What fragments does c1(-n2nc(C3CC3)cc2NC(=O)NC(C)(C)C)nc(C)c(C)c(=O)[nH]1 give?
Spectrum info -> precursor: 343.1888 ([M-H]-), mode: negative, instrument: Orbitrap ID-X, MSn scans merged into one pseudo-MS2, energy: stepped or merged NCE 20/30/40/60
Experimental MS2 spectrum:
• 41.014 349 = CHN2-
• 41.998 114 = CNO-
• 95.062 111 = C5H7N2-
• 138.067 359
• 148.052 999 = C7H6N3O-
• 203.094 423 = C10H11N4O-
• 244.120 430 = C12H14N5O-
• 270.099 868 = C13H12N5O2-
